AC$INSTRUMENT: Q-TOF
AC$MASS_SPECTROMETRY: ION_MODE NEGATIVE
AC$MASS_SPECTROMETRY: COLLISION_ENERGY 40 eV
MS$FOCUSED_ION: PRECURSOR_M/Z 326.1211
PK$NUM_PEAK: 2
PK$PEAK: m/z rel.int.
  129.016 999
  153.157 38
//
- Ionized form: [M-H]-
- Monoisotopic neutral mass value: 327.1282
- Top-ranked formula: C16H19F2NO4
- Determine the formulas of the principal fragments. 129.016 C6H3F2O-
- Best-matching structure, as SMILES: O=C(O)CC1CCCN(C(=O)COc2ccc(F)cc2F)CC1
